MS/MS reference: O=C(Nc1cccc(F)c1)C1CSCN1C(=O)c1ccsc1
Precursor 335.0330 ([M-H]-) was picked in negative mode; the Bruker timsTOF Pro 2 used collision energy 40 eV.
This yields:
+++ (over 30%) | 110.0416 [C6H5FN-]
++ (5 to 30%) | 82.9963 [C4H3S-] 84.9756 [C3HOS-] 109.0119 152.0173 [C7H6NOS-] 162.0362 [C9H5FNO-] 177.9965 [C8H4NO2S-] 196.0237 [C9H7FNOS-]
CCS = 174.8
